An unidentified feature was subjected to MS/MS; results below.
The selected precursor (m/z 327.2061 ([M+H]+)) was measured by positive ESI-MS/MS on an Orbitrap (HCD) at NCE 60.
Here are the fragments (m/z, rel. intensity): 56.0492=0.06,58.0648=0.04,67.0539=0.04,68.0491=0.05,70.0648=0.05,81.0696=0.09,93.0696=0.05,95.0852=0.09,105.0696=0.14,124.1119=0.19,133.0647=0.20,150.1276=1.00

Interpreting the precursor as [M+H]+ gives M = 327.2061 - 1.0073, i.e. 326.1988 Da.
Considering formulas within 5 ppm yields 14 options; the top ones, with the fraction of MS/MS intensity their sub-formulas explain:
C10H24F2N8O2 -0.6 ppm, 30%
C15H27ClN6 +0.8 ppm, 100%
C20H26N2O2 -1.9 ppm, 100%
C13H23FN8O +2.9 ppm, 100%
C13H26N8S -4.0 ppm, 90%
Product-ion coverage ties C20H26N2O2 with C15H27ClN6; formula assigned as C20H26N2O2 (-1.9 ppm, RDBE 9).
Fragment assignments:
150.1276 C10H16N+, loss of C10H11NO2
133.0647 C9H9O+, loss of C11H18N2O
124.1119 C8H14N+, loss of C12H13NO2
105.0696 C8H9+, loss of C12H18N2O2
95.0852 C7H11+, loss of C13H16N2O2
81.0696 C6H9+, loss of C14H18N2O2
56.0492 C3H6N+, loss of C17H21NO2
Pretty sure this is O=C(C1CCc2ccccc2O1)N1CC(N2CC3CCCC3C2)C1 - formula checks out as C20H26N2O2.
